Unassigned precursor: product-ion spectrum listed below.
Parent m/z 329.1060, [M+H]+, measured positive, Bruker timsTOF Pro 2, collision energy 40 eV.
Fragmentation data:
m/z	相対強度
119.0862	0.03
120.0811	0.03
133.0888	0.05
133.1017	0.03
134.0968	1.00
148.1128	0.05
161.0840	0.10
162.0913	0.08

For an [M+H]+ ion, the uncharged species has mass 329.1060 - 1.0073 = 328.0987 Da.
formula_candidates=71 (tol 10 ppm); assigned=C18H17ClN2O2; error=+2.6 ppm; rdbe=11
With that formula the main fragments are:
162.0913 C10H12NO+, loss of C8H6ClNO
148.1128 C10H14N+, loss of C8H4ClNO2
134.0968 C9H12N+, loss of C9H6ClNO2
133.0888 C9H11N+, loss of C9H7ClNO2
Fragment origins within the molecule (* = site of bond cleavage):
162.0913 *C(=O)Nc1c(C)cc(C)cc1C
134.0968 *Nc1c(C)cc(C)cc1C
133.0888 *Nc1c(C)cc(C)cc1C
Solution: 2-(2-chloro-4-cyanophenoxy)-N-(2,4,6-trimethylphenyl)acetamide (C18H17ClN2O2), SMILES Cc1cc(C)c(NC(=O)COc2ccc(C#N)cc2Cl)c(C)c1.
